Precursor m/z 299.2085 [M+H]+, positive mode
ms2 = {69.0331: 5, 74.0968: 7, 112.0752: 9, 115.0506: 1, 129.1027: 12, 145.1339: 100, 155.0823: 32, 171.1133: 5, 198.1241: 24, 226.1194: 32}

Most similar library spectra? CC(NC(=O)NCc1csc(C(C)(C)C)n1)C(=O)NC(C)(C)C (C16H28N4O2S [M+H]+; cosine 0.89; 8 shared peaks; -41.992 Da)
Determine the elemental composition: C14H26N4O3
Which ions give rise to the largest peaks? 226.1194 C10H16N3O3+, 155.0823 C7H11N2O2+, 145.1339 C7H17N2O+
Compound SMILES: CCC(C)NC(=O)C(C)NC(=O)NCCNC(=O)C1CC1
Instrument: Bruker timsTOF Pro 2
Which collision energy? 20 eV
Collision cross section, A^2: 176.8
